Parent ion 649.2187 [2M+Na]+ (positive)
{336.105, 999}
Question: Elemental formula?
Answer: C13H14F3N5O
Question: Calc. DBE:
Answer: 8
Question: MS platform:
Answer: Bruker timsTOF Pro 2
Question: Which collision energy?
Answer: 20 eV
Question: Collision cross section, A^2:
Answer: 236.5
